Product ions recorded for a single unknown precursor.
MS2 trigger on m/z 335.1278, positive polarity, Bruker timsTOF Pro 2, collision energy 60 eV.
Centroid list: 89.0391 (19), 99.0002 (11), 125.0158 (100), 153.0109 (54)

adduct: [M+H]+
fragments: 153.0109 C8H6ClO+; 125.0158 C7H6Cl+; 89.0391 C7H5+
formula: C16H19ClN4O2
rdbe: 9
smiles: N1(C(=O)c2cccc(C)c2Cl)CCOC(c2nncn2CC)C1
